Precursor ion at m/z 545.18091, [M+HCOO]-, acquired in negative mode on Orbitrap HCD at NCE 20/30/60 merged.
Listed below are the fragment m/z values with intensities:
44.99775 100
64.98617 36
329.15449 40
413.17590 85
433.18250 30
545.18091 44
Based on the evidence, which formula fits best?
C25H31F3O5S
Inferred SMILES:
CCC(=O)OC1(C(=O)SCF)C(C)CC2C3CC(F)C4=CC(=O)C=CC4(C)C3(F)C(O)CC21C
Known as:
Fluticasone propionate
